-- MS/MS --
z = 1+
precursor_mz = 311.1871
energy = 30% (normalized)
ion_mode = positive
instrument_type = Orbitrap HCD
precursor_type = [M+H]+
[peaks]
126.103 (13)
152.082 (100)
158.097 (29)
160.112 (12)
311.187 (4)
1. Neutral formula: C18H22N4O
2. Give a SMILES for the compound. CCc1cc(NC(=O)C(C)c2cn(C)c3ccccc23)n(C)n1
